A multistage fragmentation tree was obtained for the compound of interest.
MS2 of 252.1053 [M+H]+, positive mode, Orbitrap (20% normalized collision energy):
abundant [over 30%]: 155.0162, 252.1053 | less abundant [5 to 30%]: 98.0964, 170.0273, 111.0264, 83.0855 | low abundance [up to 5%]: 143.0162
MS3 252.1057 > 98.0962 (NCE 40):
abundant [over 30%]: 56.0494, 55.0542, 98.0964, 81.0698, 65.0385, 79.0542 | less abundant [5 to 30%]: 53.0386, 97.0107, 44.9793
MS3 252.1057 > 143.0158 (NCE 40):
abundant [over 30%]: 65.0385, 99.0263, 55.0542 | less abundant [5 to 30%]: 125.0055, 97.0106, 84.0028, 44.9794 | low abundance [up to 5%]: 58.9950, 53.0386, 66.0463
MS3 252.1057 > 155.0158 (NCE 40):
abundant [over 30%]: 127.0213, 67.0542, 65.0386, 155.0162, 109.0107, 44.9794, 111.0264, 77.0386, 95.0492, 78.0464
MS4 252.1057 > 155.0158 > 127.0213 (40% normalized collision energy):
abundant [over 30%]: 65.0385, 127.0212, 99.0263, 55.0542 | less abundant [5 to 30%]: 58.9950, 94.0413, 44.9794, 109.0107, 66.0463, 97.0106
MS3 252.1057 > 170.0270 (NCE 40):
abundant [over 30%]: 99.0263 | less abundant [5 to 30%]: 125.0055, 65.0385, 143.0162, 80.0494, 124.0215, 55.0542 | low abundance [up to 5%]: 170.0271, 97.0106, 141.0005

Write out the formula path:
C13H18NO2S+ -(C7H6O2S)-> C6H12N+
C13H18NO2S+ -(C7H11N)-> C6H7O2S+
C13H18NO2S+ -(C6H11N)-> C7H7O2S+ -(CO)-> C6H7OS+
C13H18NO2S+ -(C6H10)-> C7H8NO2S+
Formula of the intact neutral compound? C13H17NO2S. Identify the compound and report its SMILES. O=C(O)c1cc2c(s1)CN(C1CCCCC1)C2. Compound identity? 5-cyclohexyl-5,6-dihydro-4H-thieno[2,3-c]pyrrole-2-carboxylic acid.
